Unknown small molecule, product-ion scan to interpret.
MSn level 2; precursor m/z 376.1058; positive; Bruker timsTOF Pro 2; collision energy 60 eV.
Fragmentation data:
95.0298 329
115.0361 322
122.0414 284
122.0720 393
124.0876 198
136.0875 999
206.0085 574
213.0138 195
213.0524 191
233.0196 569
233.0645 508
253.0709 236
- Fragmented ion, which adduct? [M+H]+
- Precursor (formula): C14H17F3N5O2S+
- The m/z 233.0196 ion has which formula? C8H7F2N2O2S+
- Deduce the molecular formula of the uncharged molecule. C14H16F3N5O2S
- Unsaturation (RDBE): 8
- Detected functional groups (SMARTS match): aniline nitrogen, sulfonamide, benzene ring, trifluoromethyl
- SMILES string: FC(F)(F)c1cc(S(N)(=O)=O)ccc1NCc1nnc(C)n1C1CC1
